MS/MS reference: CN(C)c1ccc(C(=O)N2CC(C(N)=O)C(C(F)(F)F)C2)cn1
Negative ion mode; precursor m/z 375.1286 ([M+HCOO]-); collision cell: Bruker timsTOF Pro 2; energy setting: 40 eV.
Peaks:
92.014 313
112.020 128
121.042 23
122.025 48
132.026 47
164.083 999
183.056 27
184.064 59
210.092 27
211.075 48
214.097 21
225.116 21
226.100 128
241.111 75
254.084 21
269.104 669
CCS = 182.6
